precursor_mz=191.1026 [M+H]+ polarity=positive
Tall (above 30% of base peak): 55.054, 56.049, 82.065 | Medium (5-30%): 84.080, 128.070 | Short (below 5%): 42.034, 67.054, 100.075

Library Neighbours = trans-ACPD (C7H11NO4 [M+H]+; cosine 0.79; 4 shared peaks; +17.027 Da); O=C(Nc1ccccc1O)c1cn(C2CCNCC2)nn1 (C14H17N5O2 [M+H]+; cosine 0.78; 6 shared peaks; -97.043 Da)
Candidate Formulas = C7H14N2O4 (-0.2 ppm)
Formula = C7H14N2O4
Class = Carboxylic acids and derivatives
Np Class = Amino acids and Peptides / Small peptides
Smiles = NC(CCCC(N)C(=O)O)C(=O)O
Name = 2,6-Diaminopimelic acid
Main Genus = Streptomyces
Instrument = Orbitrap ID-X
Collision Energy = NCE 60
